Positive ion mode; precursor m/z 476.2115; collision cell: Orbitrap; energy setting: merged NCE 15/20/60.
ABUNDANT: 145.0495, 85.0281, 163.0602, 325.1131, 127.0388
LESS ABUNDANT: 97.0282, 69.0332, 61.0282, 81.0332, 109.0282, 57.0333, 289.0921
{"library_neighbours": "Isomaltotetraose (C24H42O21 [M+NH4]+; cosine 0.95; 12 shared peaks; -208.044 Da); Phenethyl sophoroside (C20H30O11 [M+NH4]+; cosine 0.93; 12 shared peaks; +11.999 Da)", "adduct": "[M+NH4]+", "candidate_formulas": "C17H30Cl2F2N6O2 (+0.3 ppm), C26H23F5N2 (-1.0 ppm), C21H30O11 (-2.5 ppm); 116 CHNOPSFCl formulas within 5 ppm", "formula": "C21H30O11", "fragments": "163.0602 C6H11O5+, 145.0495 C6H9O4+, 85.0281 C4H5O2+", "smiles": "OCC1OC(OCC2OC(Oc3ccc(CC=C)cc3)C(O)C(O)C2O)C(O)C(O)C1O", "name": "2-(hydroxymethyl)-6-[[3,4,5-trihydroxy-6-(4-prop-2-enylphenoxy)oxan-2-yl]methoxy]oxane-3,4,5-triol"}
